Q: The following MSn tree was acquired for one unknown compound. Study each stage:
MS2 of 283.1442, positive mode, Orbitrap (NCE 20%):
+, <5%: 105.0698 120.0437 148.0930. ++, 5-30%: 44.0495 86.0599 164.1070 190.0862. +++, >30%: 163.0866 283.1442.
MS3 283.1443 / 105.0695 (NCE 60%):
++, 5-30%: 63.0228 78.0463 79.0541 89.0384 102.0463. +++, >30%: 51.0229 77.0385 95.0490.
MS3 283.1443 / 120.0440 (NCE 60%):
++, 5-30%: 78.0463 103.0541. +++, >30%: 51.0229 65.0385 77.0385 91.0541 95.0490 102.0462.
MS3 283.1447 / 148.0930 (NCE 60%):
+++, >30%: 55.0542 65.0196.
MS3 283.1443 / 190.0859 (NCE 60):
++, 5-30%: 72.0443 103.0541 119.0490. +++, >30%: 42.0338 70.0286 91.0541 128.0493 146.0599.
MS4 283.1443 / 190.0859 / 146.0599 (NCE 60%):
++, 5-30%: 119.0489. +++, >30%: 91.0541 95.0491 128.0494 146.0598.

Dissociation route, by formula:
C17H19N2O2+, minus C9H10N2O2 gives C8H9+
C17H19N2O2+, minus C10H13NO gives C7H6NO+
C17H19N2O2+, minus C6H7N gives C11H12NO2+, minus C2H4O gives C9H8NO+
Precursor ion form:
[M+H]+
Top-ranked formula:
C17H18N2O2
Top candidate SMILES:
O=C(Nc1ccccc1)N1CCOCC1c1ccccc1
